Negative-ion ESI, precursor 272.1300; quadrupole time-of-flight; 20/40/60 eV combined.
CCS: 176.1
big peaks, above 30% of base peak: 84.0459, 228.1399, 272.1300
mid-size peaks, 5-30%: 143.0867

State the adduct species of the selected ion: [M-H]-
Candidate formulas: C16H19NO3 (+2.9 ppm), C10H20N5O2P (+6.6 ppm), C13H23NO3S (-9.5 ppm); 14 CHNOPSFCl formulas within 10 ppm
What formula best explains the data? C16H19NO3
The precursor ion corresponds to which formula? C16H18NO3-
Note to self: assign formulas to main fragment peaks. 228.1399 C15H18NO-; 143.0867 C11H11-; 84.0459 C4H6NO-
So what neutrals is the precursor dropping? CO2 (carbon dioxide) to 228.1399
How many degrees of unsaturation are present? 8
Which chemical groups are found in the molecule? carboxylic acid; amide; benzene ring
Suggested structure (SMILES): Cc1ccc2c(c1)C(NC(=O)C1CC1C(=O)O)C(C)C2
Compound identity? 2-[(2,6-dimethyl-2,3-dihydro-1H-inden-1-yl)carbamoyl]cyclopropane-1-carboxylic acid
